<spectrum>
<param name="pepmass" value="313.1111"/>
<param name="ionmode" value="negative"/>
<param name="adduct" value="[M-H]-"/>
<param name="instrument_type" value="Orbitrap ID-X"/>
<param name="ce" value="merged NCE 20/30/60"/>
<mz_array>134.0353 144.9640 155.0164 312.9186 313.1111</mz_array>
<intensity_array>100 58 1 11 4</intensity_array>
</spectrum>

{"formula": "C16H15FN4O2", "fragments": "134.0353 C6H4N3O-", "smiles": "c1cc(F)ccc1CNC(=O)CCn1ccn2nccc2c1=O"}
